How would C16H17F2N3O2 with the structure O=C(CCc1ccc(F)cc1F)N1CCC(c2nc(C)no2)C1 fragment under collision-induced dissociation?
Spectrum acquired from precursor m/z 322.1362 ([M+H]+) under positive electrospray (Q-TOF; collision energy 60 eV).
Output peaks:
68.050/3 C4H6N+; 69.034/8 C4H5O+; 70.066/7 C4H8N+; 75.023/7 C6H3+; 82.053/3 C4H6N2+; 95.030/3 C6H4F+; 97.076/5 C5H9N2+; 98.060/3 C5H8NO+; 101.020/6; 101.039/44 C8H5+; 107.030/4; 115.036/2 C6H5F2+; 121.045/29 C8H6F+; 125.071/19 C6H9N2O+; 127.036/100 C7H5F2+; 141.051/22 C8H7F2+
